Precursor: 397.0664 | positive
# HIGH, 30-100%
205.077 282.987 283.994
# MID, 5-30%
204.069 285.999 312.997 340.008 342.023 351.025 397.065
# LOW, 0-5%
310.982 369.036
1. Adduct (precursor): [M+H]+
2. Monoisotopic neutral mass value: 396.0586
3. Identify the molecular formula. C19H17BrN4O
4. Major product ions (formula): 351.025 C17H12BrN4+, 342.023 C16H13BrN3O+, 340.008 C16H11BrN3O+, 312.997 C15H10BrN2O+, 283.994 C14H9BrN2+, 282.987 C14H8BrN2+, 205.077 C14H9N2+, 204.069 C14H8N2+
5. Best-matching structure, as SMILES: NC1CCN(C(=O)c2cc(-c3ccncc3)nc3ccc(Br)cc23)C1
6. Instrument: Bruker timsTOF Pro 2
7. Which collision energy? 60 eV
8. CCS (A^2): 195.5
